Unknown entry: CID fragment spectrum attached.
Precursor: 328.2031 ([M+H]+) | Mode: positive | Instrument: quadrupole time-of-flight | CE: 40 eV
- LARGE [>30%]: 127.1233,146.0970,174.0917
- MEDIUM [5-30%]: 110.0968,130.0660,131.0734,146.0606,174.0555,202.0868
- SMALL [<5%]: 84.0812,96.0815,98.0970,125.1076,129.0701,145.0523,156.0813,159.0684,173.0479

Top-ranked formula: C19H25N3O2. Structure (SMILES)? CCOc1cccc2[nH]cc(CC(=O)N3CC4CCN(C)C4C3)c12.
